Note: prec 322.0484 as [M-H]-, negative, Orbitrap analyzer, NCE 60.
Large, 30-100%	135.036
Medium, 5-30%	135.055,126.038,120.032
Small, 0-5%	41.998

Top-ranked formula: C14H14FN3OS2. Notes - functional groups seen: amide; aniline nitrogen; benzene ring; thiophene; aryl fluoride. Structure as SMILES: Cc1sc(NC(=S)Nc2ccc(F)cc2)c(C(N)=O)c1C.
